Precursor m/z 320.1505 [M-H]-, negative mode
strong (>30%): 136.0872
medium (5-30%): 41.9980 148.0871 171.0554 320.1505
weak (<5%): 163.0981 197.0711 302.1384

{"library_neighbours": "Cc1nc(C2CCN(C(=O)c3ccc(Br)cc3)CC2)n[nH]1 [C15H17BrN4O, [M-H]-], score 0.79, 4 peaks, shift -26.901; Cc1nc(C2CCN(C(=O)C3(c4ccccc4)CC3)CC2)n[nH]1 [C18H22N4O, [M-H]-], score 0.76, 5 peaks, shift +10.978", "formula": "C18H19N5O", "fragments": "171.0554 C10H7N2O-; 148.0871 C8H10N3-; 136.0872 C7H10N3-; 41.9980 CNO-", "name": "6-[4-(5-METHYL-4H-1,2,4-TRIAZOL-3-YL)PIPERIDINE-1-CARBONYL]QUINOLINE", "smiles": "Cc1nc(C2CCN(C(=O)c3ccc4ncccc4c3)CC2)n[nH]1", "instrument": "Orbitrap ID-X", "collision_energy": "45% (normalized)"}
